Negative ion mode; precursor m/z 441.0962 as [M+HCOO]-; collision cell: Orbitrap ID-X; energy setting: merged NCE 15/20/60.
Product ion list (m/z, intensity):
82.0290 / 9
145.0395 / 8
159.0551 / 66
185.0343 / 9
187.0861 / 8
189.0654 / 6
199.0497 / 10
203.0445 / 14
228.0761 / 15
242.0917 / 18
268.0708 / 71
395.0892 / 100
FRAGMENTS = 395.0892 C20H16ClN4O3-; 159.0551 C9H7N2O-; 82.0290 C4H4NO-
FORMULA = C20H17ClN4O3
SMILES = c1cc(C(=O)NC2CC2)cc2ncc(=O)n(CC(=O)Nc3ccc(Cl)cc3)c12
